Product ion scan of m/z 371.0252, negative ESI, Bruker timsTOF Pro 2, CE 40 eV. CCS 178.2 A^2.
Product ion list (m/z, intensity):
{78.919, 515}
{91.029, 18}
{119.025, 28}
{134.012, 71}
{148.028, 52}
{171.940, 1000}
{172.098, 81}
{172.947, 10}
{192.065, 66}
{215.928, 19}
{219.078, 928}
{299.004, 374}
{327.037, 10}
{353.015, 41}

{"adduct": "[M-H]-", "formula": "C14H17BrN2O5", "smiles": "O=C(O)CCN(CC1CCCO1)C(=O)c1c[nH]c(=O)c(Br)c1"}
